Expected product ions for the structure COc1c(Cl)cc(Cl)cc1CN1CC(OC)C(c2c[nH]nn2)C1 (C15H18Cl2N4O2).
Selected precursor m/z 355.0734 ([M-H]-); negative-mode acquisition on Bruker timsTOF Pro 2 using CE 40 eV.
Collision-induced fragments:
<pre>
173.964 (100)
201.982 (12)
239.997 (10)
160.957 (10)
135.068 (7)
187.967 (7)
107.048 (5)
</pre>
CCS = 182.6
